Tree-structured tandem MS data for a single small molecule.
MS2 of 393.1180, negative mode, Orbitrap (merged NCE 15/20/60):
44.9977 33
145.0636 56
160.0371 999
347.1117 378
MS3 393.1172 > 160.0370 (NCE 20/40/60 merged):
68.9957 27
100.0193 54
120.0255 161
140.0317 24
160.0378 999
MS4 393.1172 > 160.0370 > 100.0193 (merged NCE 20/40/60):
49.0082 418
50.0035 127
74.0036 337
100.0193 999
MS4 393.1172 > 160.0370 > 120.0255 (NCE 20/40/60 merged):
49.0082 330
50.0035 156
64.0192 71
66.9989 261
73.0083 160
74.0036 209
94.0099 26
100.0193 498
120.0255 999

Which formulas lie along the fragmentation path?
C18H16F3N4O3- -(C11H11N3O3)-> C7H5F3N- -(F3H3)-> C7H2N-
C18H16F3N4O3- -(C11H11N3O3)-> C7H5F3N- -(F2H2)-> C7H3FN-
Which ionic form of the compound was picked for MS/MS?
[M+HCOO]-
Write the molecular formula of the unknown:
C17H15F3N4O
Top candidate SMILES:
Cc1nc2cc(NC(=O)Nc3cccc(C(F)(F)F)c3)ccc2n1C
Identity:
N-(1,2-dimethyl-1H-benzimidazol-5-yl)-N'-[3-(trifluoromethyl)phenyl]urea
